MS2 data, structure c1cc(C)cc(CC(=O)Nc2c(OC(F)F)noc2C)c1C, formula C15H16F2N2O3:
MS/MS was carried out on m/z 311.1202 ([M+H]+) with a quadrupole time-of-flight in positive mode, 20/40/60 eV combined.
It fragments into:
77.0387 -> I=3 (C6H5+)
91.0544 -> I=16 (C7H7+)
103.0546 -> I=4 (C8H7+)
104.0621 -> I=4 (C8H8+)
115.0538 -> I=2 (C9H7+)
117.0702 -> I=5 (C9H9+)
119.0860 -> I=100 (C9H11+)
125.0351 -> I=6
291.1145 -> I=18 (C15H16FN2O3+)
311.1204 -> I=3 (C15H17F2N2O3+)
